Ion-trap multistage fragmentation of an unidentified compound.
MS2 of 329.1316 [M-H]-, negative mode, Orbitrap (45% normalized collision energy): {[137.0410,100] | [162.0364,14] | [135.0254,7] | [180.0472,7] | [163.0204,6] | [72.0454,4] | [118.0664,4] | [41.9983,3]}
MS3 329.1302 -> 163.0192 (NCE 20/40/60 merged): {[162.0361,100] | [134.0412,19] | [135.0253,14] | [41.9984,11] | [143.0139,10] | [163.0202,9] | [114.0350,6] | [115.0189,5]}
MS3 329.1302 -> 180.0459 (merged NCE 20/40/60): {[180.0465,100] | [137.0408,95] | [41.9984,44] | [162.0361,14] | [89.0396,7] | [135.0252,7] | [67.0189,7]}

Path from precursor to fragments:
C18H18FN2O3- -(C6H12FNO2)-> C12H6NO-
formula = C18H19FN2O3
smiles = O=C(NCC(CO)Cc1cccnc1)C1Cc2cc(F)ccc2O1
